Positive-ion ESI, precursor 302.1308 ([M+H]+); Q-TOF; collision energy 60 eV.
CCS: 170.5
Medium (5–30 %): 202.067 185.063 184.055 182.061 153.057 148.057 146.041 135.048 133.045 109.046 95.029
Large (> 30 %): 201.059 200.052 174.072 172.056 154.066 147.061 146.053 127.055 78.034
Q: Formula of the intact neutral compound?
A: C16H16FN3O2
Q: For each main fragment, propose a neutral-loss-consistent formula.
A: 202.067 C12H9FNO+; 201.059 C12H8FNO+; 200.052 C12H7FNO+; 185.063 C12H8FN+; 174.072 C11H9FN+; 172.056 C11H7FN+; 154.066 C11H8N+; 78.034 C5H4N+
Q: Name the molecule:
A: 3-cyclopropyl-1-{[2-(3-fluorophenoxy)pyridin-3-yl]methyl}urea
Q: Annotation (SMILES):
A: O=C(NCc1cccnc1Oc1cccc(F)c1)NC1CC1
